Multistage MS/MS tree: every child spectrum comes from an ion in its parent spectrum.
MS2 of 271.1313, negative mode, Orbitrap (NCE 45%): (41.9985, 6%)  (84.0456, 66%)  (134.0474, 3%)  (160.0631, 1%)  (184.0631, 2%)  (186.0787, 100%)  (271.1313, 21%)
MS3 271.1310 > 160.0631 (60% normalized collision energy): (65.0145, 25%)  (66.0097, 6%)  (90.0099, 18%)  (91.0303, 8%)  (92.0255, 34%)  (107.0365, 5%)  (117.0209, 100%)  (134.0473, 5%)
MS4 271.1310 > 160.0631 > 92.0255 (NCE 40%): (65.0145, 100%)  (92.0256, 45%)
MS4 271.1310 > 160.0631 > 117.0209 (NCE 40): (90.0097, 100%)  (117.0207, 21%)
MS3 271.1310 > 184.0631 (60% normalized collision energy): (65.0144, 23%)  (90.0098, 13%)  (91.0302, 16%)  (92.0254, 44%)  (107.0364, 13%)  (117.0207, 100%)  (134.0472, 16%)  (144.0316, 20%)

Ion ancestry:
C13H15N6O- -(C6H9NO)-> C7H6N5- -(C2H5N)-> C5HN4-
C13H15N6O- -(C4H9NO)-> C9H6N5-
Adduct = [M-H]-
Formula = C13H16N6O
Smiles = n1cnc2nc[nH]c2c1N1CCC(N2CCCC2=O)C1
